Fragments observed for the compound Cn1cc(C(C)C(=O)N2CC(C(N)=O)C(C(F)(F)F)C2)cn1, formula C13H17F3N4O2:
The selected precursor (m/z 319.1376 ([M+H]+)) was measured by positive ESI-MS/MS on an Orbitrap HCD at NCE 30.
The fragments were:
big peaks (above 30% of base peak) at m/z 109.0757 [C6H9N2+].
mid-size peaks (5-30%) at m/z 183.0740 [C6H10F3N2O+], 137.0707 [C7H9N2O+].
small peaks (below 5%) at m/z 166.0474 [C6H7F3NO+].
